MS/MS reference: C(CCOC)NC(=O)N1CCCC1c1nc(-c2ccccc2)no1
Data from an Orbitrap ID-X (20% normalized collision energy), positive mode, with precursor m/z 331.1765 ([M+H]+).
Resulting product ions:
70.0647:999[C4H8N+] 153.1018:22[C8H13N2O+] 181.0968:31 185.1281:42[C9H17N2O2+] 216.1129:199[C12H14N3O+] 299.1502:102[C16H19N4O2+] 331.1745:72[C17H23N4O3+]
